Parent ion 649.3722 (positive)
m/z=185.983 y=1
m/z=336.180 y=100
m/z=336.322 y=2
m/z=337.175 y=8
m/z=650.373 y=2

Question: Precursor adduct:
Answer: [2M+Na]+
Question: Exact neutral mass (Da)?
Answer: 313.1903
Question: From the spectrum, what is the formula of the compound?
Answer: C17H23N5O
Question: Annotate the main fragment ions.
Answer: 336.180 C17H23N5NaO+
Question: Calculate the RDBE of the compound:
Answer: 9
Question: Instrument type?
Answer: Bruker timsTOF Pro 2
Question: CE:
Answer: 20 eV
Question: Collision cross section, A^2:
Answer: 261.0
